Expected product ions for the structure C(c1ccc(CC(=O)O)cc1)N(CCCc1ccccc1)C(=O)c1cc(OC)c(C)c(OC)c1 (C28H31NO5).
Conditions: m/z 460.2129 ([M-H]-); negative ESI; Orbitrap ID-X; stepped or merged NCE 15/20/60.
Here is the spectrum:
312.1591,"100" (C19H22NO3-)|206.0822,"2" (C11H12NO3-)|178.0510,"4"|151.0764,"6" (C9H11O2-)|136.0529,"7" (C8H8O2-)|109.0293,"4"
